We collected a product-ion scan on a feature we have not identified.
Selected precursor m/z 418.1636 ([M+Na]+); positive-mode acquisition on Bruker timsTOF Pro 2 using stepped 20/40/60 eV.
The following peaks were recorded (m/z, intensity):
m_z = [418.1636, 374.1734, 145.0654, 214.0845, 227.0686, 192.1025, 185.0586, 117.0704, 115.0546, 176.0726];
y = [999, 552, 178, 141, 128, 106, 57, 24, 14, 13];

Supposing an [M+Na]+ ion, M works out to 418.1636 - 22.9892 = 395.1744 Da.
90 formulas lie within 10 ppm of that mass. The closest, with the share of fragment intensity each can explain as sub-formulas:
C20H26FNO6 -0.1 ppm, 100%
C16H25N7O3S +1.1 ppm, 100%
C23H25NO5 +2.8 ppm, 100%
C21H22FN5O2 -3.5 ppm, 100%
Tied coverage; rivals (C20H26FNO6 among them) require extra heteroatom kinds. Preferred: C23H25NO5, +2.8 ppm, RDBE 12.
Taking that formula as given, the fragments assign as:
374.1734 C22H25NNaO3+, loss of carbon dioxide (CO2)
227.0686 C12H12NaO3+, loss of C11H13NO2
214.0845 C11H13NNaO2+, loss of C12H12O3
192.1025 C11H14NO2+, loss of C12H11NaO3
185.0586 C12H9O2+, loss of C11H16NNaO3
145.0654 C10H9O+, loss of C13H16NNaO4
Substructure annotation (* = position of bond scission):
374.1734 *CC1c2cc(OC)c(OC)cc2CCN1C(=O)c1ccc2c(c1)CCC2
214.0845 *C1c2cc(OC)c(OC)cc2CCN1*
192.1025 *C1c2cc(OC)c(OC)cc2CCN1*
145.0654 *C(=O)c1ccc2c(c1)CCC2
Annotation: O(C)c1cc2c(cc1OC)C(CC(=O)O)N(C(=O)c1ccc3c(c1)CCC3)CC2, C23H25NO5
